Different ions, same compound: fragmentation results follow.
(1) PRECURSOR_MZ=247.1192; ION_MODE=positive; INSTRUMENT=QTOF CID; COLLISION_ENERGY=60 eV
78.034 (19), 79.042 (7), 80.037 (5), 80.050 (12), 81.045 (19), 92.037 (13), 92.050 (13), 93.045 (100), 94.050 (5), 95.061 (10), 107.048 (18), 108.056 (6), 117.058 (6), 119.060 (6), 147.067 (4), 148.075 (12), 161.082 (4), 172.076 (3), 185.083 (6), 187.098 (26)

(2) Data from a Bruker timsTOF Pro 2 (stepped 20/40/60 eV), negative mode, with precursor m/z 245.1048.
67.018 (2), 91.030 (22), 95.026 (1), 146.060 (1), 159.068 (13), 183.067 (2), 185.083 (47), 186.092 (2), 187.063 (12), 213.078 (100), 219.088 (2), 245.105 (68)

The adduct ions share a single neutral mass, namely 246.1119 from 247.1192 as [M+H]+, 246.1121 from 245.1048 as [M-H]-.
1. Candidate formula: C12H14N4O2
2. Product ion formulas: from the [M-H]- precursor, 213.078 C11H9N4O-; 187.063 C9H7N4O-; 185.083 C10H9N4-; 159.068 C8H7N4-; 91.030 C5H3N2-
3. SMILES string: COC(=O)C1CCn2c(nnc2-c2ccc[nH]2)C1
